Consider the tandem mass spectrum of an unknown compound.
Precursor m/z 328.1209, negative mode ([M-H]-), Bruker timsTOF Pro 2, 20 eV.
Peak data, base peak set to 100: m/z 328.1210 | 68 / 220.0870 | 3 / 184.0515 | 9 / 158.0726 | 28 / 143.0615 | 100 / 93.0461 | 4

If [M-H]- is correct, the neutral compound is 328.1209 + 1.0073 = 329.1282 Da.
Exam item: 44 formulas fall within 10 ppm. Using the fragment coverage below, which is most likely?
C11H17ClFN9 +0.7 ppm, 100%
C19H15N5O +1.6 ppm, 100%
C16H16FN5O2 -1.9 ppm, 100%
Equal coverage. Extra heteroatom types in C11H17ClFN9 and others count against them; C19H15N5O stands (+1.6 ppm, RDBE 15).
Can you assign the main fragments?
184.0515 C10H6N3O-, loss of C9H8N2
158.0726 C9H8N3-, loss of C10H6N2O
143.0615 C9H7N2-, loss of C10H7N3O
93.0461 C5H5N2-, loss of C14H9N3O
Observed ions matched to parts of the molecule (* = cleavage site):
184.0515 *C(=O)c1cnn(-c2ccccn2)c1C
158.0726 *c1cnn(-c2ccccn2)c1C
143.0615 *Nc1cnc2ccccc2c1
Identity: 5-methyl-1-(pyridin-2-yl)-N-(quinolin-3-yl)-1H-pyrazole-4-carboxamide, C19H15N5O, structure Cc1c(C(=O)Nc2cnc3ccccc3c2)cnn1-c1ccccn1.
